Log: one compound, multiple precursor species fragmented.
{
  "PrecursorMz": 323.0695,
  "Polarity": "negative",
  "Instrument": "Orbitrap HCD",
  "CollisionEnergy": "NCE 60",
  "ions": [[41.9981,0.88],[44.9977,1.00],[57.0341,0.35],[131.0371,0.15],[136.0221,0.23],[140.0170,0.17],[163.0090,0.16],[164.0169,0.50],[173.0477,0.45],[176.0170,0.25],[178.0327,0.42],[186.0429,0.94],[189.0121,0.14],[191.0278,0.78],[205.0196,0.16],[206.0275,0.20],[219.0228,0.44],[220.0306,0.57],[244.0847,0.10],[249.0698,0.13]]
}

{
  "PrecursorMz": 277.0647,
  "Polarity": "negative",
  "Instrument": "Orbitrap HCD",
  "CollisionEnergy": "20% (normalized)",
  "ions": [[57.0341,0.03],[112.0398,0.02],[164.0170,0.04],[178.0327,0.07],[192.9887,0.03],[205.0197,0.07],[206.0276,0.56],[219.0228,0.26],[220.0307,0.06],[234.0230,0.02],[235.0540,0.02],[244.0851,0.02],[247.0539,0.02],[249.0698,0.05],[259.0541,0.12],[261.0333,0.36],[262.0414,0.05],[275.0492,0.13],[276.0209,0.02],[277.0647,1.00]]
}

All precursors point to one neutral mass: 278.0713 from 323.0695 as [M+HCOO]-; 278.0720 from 277.0647 as [M-H]-.
Chemical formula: C13H14N2O3S. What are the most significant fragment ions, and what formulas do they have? from the [M+HCOO]- precursor, 220.0306 C10H8N2O2S-; 219.0228 C10H7N2O2S-; 191.0278 C9H7N2OS-; 164.0169 C8H6NOS-; 41.9981 CNO-. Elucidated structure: CC1(O)CN(C(=O)c2ccc3c(c2)NC(=O)CS3)C1.
